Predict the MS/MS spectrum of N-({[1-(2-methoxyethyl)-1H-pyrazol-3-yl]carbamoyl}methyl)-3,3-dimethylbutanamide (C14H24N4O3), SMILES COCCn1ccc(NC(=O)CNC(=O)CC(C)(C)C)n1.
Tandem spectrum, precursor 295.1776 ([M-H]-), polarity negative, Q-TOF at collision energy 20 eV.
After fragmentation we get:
Big peaks [> 30 %]:
197.1049 [C8H13N4O2-],295.1789 [C14H23N4O3-]
Mid-size peaks [5–30 %]:
154.0876 [C8H12NO2-]
